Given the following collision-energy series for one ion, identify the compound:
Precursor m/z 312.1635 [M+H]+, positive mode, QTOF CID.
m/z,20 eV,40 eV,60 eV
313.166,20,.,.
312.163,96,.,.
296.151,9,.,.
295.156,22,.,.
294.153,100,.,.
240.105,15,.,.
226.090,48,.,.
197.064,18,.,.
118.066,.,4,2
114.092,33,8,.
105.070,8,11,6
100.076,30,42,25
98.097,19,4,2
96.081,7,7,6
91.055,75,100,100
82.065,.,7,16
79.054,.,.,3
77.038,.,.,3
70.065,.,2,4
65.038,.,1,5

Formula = C16H25NO3S
Smiles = C(C)(C)(C)c1ccccc1S(=O)(=O)N1CCC(O)CC1C
